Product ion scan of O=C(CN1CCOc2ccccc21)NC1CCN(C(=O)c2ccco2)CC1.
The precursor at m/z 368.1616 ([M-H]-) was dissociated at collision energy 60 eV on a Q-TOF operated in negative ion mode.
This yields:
- 90.0368|143 C6H4N-
- 93.0351|250 C6H5O-
- 106.0433|70
- 107.0362|249
- 107.0391|472 C6H5NO-
- 108.0457|261 C6H6NO-
- 118.0306|999 C7H4NO-
- 120.0480|453 C7H6NO-
- 130.0657|54
- 148.0757|133
